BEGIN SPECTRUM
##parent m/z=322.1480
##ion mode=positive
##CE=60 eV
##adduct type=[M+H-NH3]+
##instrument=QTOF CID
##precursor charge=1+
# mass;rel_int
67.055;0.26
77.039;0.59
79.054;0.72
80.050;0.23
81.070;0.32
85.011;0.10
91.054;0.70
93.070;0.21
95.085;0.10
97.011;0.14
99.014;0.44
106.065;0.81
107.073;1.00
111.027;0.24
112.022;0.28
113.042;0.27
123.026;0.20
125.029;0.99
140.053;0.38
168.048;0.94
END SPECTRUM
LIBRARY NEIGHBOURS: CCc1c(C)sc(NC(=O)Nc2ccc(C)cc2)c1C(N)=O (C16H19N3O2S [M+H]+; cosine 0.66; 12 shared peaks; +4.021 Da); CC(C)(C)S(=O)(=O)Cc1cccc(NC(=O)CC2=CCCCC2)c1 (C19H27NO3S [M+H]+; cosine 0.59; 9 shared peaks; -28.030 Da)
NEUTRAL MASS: 338.1664
FORMULA: C17H26N2O3S
SMILES: CCc1sc(NC(=O)CCCC2CCOCC2)c(C(N)=O)c1C
